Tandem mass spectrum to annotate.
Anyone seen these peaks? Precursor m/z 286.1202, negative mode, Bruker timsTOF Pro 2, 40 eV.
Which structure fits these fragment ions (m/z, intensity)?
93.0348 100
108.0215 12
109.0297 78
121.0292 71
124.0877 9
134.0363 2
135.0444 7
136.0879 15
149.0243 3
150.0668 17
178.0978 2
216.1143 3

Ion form [M-H]-; neutral M computed as 286.1202 + 1.0073 = 287.1275.
Formula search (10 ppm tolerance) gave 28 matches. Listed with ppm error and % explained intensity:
C8H17N9OS -0.7 ppm, 100%
C15H17N3O3 +1.7 ppm, 100%
C13H22NO4P -4.1 ppm, 100%
C10H18ClN7O +4.7 ppm, 100%
C9H18N7O2P +5.3 ppm, 100%
Result: C15H17N3O3 (+1.7 ppm, RDBE 9). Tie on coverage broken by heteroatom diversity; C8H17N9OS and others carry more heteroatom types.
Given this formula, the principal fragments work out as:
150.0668 C7H8N3O-, loss of C8H8O2
136.0879 C7H10N3-, loss of C8H6O3
124.0877 C6H10N3-, loss of C9H6O3
121.0292 C7H5O2-, loss of C8H11N3O
109.0297 C6H5O2-, loss of C9H11N3O
108.0215 C4H2N3O-, loss of C11H14O2
93.0348 C6H5O-, loss of C9H11N3O2
Cleavage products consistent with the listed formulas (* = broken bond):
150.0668 *C(=O)Nc1cc(C(C)C)n[nH]1
124.0877 *Nc1cc(C(C)C)n[nH]1
121.0292 *COc1ccccc1O*
109.0297 *Oc1ccccc1O*
Spectrum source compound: CC(C)c1cc(NC(=O)C2COc3ccccc3O2)[nH]n1, C15H17N3O3.
